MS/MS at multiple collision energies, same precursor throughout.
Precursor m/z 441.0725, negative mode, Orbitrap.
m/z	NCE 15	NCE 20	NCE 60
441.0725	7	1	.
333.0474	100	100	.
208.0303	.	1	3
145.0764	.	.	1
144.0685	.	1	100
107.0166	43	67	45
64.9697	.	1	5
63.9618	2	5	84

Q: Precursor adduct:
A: [M-H]-
Q: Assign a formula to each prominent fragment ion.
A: 333.0474 C16H14ClN2O2S-, 107.0166 C3H7O2S-, 63.9618 O2S-
Q: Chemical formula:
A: C19H23ClN2O4S2
Q: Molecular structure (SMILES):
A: CCCS(=O)(=O)N1CCCc2cc(NS(=O)(=O)Cc3ccccc3Cl)ccc21
